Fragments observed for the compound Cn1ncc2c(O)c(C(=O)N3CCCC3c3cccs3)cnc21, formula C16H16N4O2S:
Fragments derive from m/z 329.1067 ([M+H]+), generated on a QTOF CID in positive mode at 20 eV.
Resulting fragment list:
**Abundant** 137.042 [C8H9S+] / 154.069 [C8H12NS+] / 176.046 [C8H6N3O2+] / 193.073 [C8H9N4O2+] / 329.107 [C16H17N4O2S+]
**Less abundant** 205.073 [C9H9N4O2+] / 311.097 [C16H15N4OS+]
**Low abundance** 97.011 [C5H5S+] / 111.027 [C6H7S+] / 245.106
